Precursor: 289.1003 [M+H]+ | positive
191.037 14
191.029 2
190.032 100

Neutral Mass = 288.0932
Candidate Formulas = C15H16N2O2S (-0.8 ppm), C7H18ClFN6OS (-1.8 ppm), C10H19F2O5P (-2.8 ppm), C17H17ClO2 (+4.6 ppm), C13H15F3N2S (+7.7 ppm); 45 CHNOPSFCl formulas within 10 ppm
Formula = C15H16N2O2S
Fragments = 190.032 C10H8NOS+
Smiles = CN(C(=O)C12CCC(=O)N1c1ccccc1S2)C1CC1
Name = N-cyclopropyl-N-methyl-3-oxo-7-thia-2-azatricyclo[6.4.0.0,2,6]dodeca-1(12),8,10-triene-6-carboxamide
Instrument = Bruker timsTOF Pro 2
Collision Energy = 20 eV
Ccs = 156.2
